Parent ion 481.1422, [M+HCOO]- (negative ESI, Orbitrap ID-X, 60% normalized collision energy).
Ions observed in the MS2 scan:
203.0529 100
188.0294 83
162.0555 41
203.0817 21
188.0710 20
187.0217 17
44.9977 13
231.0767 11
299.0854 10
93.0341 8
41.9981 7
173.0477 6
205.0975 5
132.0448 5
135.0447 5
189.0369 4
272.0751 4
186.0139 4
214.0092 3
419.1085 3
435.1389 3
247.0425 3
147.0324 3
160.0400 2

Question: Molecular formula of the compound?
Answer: C24H24N2O4S
Question: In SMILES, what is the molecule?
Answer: COc1ccc(-c2cc(C(=O)N3CCN(C(=O)c4cccc(O)c4)CC3)sc2C)cc1
